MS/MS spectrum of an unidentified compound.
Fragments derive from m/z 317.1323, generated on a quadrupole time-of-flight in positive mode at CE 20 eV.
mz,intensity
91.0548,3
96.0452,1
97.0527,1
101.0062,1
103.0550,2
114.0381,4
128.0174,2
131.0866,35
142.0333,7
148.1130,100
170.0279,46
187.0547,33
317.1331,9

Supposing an [M+H]+ ion, M works out to 317.1323 - 1.0073 = 316.1250 Da.
formula_candidates=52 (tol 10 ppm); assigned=C17H20N2O2S; error=+1.5 ppm; rdbe=9
Fragment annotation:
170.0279 C7H8NO2S+, loss of C10H13N
148.1130 C10H14N+, loss of C7H7NO2S
142.0333 C6H8NOS+, loss of C11H13NO
131.0866 C10H11+, loss of C7H10N2O2S
114.0381 C5H8NS+, loss of C12H13NO2
Structural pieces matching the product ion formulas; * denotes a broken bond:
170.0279 *C(=O)CSCc1cc(C)no1
148.1130 *NCC1(c2ccccc2)CC1
142.0333 *CSCc1cc(C)no1
131.0866 *CC1(c2ccccc2)CC1
Formula C17H20N2O2S - structure Cc1cc(CSCC(=O)NCC2(c3ccccc3)CC2)on1.
